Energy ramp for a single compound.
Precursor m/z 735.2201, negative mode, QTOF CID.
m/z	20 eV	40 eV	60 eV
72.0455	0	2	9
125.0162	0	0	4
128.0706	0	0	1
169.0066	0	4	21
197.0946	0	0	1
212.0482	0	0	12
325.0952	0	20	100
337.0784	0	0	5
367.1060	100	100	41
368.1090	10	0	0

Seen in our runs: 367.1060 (C17H20ClN2O5-) tops the low-energy scan, 325.0952 (C15H18ClN2O4-) tops the high-energy scan.
{"adduct": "[2M-H]-", "formula": "C17H21ClN2O5", "smiles": "CC(=O)N(CC(=O)O)CC1CN(C(=O)c2cccc(Cl)c2C)CCO1"}
